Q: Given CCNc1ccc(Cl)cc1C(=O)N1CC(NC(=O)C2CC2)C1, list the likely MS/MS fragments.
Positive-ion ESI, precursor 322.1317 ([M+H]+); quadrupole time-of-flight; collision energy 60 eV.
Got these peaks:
164.027 = 100%; 128.050 = 14%; 129.057 = 11%; 140.027 = 6%; 118.066 = 3%
119.074 = 3%; 117.058 = 2%; 101.039 = 2%
CCS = 171.5
